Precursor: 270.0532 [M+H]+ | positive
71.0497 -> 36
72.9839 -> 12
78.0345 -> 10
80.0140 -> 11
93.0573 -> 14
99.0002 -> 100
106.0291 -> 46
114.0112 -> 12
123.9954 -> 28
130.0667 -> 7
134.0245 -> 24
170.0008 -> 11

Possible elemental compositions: C11H4FN7O (-0.8 ppm), C12H12ClNO4 (+1.6 ppm), C16H6F3N (+2.6 ppm), C10H11N3O4S (-4.1 ppm), C9H9FN5O2P (-6.9 ppm); 33 CHNOPSFCl formulas within 10 ppm. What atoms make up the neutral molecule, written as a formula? C12H12ClNO4. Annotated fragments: 134.0245 C7H4NO2+; 123.9954 C6H3ClN+; 106.0291 C6H4NO+; 93.0573 C6H7N+; 71.0497 C4H7O+. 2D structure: O=C(O)c1cc(NC(=O)C2CCCO2)ccc1Cl. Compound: 2-chloro-5-[(2S)-oxolane-2-amido]benzoic acid. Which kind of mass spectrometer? Bruker timsTOF Pro 2. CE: 60 eV. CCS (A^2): 161.8.
